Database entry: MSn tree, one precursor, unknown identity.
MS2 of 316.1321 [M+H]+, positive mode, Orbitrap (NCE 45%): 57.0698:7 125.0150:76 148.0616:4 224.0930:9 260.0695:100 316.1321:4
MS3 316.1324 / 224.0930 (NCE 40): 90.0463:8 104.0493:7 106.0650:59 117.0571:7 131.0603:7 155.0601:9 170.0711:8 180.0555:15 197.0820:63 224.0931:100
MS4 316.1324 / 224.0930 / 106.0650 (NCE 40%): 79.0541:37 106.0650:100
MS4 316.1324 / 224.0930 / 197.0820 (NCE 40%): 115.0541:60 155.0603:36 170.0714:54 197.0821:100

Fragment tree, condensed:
C16H19ClN5+, minus C4H9Cl gives C12H10N5+, minus CHN gives C11H9N4+
Question: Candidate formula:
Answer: C16H18ClN5
Question: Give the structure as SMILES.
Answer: CCC(C)Nc1ncnc2c1cnn2Cc1ccc(Cl)cc1
